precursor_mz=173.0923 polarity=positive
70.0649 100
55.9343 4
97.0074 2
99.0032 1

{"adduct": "[M+H]+", "formula": "C7H12N2O3", "fragments": "70.0649 C4H8N+", "class": "Carboxylic acids and derivatives / Amino acids, peptides, and analogues", "np_class": "Amino acids and Peptides; Small peptides", "name": "H-pro-gly-oh", "smiles": "C(NC(=O)C1CCCN1)C(=O)O", "reported_from": "Homo sapiens", "instrument": "Orbitrap ID-X", "collision_energy": "60% (normalized)"}
